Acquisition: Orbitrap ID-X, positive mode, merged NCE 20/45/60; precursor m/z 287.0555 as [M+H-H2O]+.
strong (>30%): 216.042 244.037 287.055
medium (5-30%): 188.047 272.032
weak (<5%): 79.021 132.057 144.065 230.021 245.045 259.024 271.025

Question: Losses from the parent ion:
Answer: CH3 (a methyl radical) to 272.032
Question: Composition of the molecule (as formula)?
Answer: C15H12O7
Question: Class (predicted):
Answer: 1-benzopyrans
Question: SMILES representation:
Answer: Oc1c(OC)cc2oc3c(c(=O)c2c1C(=O)O)COC(C)=C3
